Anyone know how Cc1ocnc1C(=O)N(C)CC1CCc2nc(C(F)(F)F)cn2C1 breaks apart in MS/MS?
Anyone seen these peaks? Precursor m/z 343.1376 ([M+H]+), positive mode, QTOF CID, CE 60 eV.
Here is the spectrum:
over 30%: 110.024 [C5H4NO2+]
5 to 30%: 68.014 [C3H2NO+], 149.032 [C5H4F3N2+], 163.067 [C9H8FN2+], 168.050 [C8H6F2N2+], 183.073 [C9H9F2N2+]
up to 5%: 92.050 [C6H6N+], 132.068 [C8H8N2+], 136.056, 155.042 [C7H5F2N2+], 167.042 [C8H5F2N2+], 182.065 [C9H8F2N2+], 187.048 [C8H6F3N2+], 203.079 [C9H10F3N2+]
CCS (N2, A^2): 167.1
